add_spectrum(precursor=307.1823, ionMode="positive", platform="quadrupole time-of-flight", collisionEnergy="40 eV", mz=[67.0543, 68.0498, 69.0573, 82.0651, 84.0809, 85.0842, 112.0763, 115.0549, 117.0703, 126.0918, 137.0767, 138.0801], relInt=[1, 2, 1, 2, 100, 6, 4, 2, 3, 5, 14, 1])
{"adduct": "[M+H]+", "neutral_mass": "306.1744", "formula": "C17H23FN2O2", "groups": "amide; benzene ring; pyrrolidine; aryl fluoride", "name": "1-acetyl-N-[2-(4-fluoro-2-methylphenyl)ethyl]-3-methylpyrrolidine-3-carboxamide", "smiles": "CC(=O)N1CCC(C)(C(=O)NCCc2ccc(F)cc2C)C1"}
